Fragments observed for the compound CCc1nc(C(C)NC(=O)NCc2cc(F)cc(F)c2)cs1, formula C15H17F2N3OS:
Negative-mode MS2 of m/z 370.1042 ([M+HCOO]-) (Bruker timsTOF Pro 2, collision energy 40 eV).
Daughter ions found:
155.0649; 100.0 | 87.0278; 21.1 | 121.0777; 8.4 | 113.0205; 7.3 | 114.0383; 4.6 | 168.0292; 2.4
Ion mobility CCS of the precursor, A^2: 190.4
